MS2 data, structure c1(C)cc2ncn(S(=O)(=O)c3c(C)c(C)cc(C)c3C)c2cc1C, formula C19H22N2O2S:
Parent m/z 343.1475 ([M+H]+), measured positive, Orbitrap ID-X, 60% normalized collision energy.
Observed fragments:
55.0540 3
79.0539 3
91.0539 12
93.0695 6
105.0696 43
115.0539 4 C9H7+
117.0696 4 C9H9+
118.0774 6 C9H10+
131.0601 3 C8H7N2+
131.0853 7 C10H11+
133.1009 100 C10H13+
145.0758 2 C9H9N2+
146.0836 4 C9H10N2+
279.1864 2
